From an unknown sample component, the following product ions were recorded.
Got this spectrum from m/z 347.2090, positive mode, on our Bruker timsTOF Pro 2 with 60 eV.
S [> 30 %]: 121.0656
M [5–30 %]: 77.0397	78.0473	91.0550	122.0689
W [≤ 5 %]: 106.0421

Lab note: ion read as [M+H]+, so M = 347.2090 - 1.0073 = 346.2017 Da.
10 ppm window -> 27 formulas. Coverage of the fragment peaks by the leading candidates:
C15H27FN4O4 +0.3 ppm, 100%
C16H31N2O4P -1.2 ppm, 100%
C18H26N4O3 +3.6 ppm, 100%
C15H30N4O3S -6.2 ppm, 100%
C12H27N8O2P +6.5 ppm, 100%
Rather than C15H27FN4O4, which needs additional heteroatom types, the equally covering C18H26N4O3 is selected (+3.6 ppm, RDBE 8).
Main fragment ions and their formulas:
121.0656 C8H9O+, loss of C10H18N4O2; methoxybenzyl
91.0550 C7H7+, loss of C11H20N4O3; benzyl/tropylium
78.0473 C6H6+, loss of C12H21N4O3
77.0397 C6H5+, loss of C12H22N4O3; phenyl
Fragment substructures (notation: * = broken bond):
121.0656 *Cc1ccc(OC)cc1
91.0550 *Cc1ccc(*)cc1
78.0473 *c1ccc(*)cc1
77.0397 *c1ccc(*)cc1
Verdict: COc1ccc(CN2CCCN(C(=O)C3(NC(N)=O)CC3)CC2)cc1 (formula C18H26N4O3).
